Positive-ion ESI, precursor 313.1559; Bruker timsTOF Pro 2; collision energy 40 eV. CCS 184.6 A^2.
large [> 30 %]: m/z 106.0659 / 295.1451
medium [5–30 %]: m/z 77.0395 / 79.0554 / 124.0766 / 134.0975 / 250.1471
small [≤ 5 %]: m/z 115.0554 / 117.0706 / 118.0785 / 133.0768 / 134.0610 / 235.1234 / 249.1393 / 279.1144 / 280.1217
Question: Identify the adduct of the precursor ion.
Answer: [M+H]+
Question: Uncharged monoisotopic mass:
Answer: 312.1474
Question: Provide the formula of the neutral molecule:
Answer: C18H20N2O3
Question: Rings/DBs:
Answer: 10
Question: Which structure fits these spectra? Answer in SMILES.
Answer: Cc1cc(C)nc(C(=O)Nc2ccc(C(C)(C)C(=O)O)cc2)c1
